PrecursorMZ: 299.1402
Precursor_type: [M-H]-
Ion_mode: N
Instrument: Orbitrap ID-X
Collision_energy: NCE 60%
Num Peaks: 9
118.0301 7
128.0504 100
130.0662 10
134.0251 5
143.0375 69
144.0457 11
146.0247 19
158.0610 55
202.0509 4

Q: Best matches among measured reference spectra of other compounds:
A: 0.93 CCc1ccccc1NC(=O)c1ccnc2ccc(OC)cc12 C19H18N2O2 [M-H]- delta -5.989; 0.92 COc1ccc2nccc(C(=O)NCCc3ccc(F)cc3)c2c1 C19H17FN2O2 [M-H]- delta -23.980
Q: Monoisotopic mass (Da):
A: 300.1474
Q: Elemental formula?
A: C17H20N2O3
Q: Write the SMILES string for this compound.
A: COc1ccc2nccc(C(=O)NCC3CCOCC3)c2c1
